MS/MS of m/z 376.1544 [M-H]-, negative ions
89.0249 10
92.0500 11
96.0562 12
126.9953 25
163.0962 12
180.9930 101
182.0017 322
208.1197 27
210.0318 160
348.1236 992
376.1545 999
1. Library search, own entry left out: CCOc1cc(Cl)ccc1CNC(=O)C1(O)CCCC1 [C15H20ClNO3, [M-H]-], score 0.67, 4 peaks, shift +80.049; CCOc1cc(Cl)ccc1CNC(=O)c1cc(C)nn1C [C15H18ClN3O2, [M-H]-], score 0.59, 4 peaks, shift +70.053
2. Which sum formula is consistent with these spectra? C18H24ClN5O2
3. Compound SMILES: CCOc1cc(Cl)ccc1CNC(=O)N1CCC(c2nncn2C)CC1
4. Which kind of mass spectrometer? Bruker timsTOF Pro 2
5. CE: stepped 20/40/60 eV
6. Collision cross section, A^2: 185.5
